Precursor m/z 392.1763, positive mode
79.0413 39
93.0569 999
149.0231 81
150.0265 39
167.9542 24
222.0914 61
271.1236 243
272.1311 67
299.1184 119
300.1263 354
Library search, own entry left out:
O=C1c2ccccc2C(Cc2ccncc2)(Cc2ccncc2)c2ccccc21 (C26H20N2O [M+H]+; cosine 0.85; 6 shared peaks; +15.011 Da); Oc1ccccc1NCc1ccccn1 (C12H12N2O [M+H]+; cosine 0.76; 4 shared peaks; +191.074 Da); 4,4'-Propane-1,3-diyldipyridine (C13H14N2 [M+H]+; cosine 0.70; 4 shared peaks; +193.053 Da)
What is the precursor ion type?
[M+H]+
What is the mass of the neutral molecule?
391.1685
Formula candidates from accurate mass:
C13H29NO12 (+0.1 ppm), C16H32Cl2FNO4 (-0.6 ppm), C18H23ClFN7 (+0.7 ppm), C15H32ClF2N3S2 (-1.0 ppm), C26H21N3O (+1.4 ppm); 50 CHNOPSFCl formulas within 5 ppm
Based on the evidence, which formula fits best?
C26H21N3O
What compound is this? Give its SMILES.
c1cccc2c1N(c1ccccc1)C(=O)C2(Cc1ccncc1)Cc1ccncc1
What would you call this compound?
Linopirdine
Instrument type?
Orbitrap ID-X
Energy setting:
45% (normalized)
